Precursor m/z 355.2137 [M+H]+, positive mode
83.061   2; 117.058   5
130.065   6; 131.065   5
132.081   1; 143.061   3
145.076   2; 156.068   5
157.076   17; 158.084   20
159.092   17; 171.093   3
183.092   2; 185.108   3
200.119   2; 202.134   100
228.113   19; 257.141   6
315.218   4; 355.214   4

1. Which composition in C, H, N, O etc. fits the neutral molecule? C20H26N4O2
2. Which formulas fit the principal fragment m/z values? 228.113 C13H14N3O+; 202.134 C12H16N3+; 158.084 C10H10N2+
3. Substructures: aniline nitrogen; urea; benzene ring; indole; piperazine
4. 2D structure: C=CC1OCCC1CNC(=O)N1CCN(c2cccc3[nH]ccc23)CC1
5. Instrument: Bruker timsTOF Pro 2
6. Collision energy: 20/40/60 eV combined
7. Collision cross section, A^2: 181.1
